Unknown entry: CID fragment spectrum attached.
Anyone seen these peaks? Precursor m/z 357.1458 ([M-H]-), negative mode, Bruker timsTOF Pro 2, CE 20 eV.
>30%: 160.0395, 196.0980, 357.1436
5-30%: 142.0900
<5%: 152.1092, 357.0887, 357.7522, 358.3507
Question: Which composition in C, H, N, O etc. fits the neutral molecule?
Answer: C19H22N2O5
Question: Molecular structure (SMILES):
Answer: Cc1ccc2c(c1)C(=O)N(CCC(=O)NC1(C(=O)O)CCCCC1)C2=O
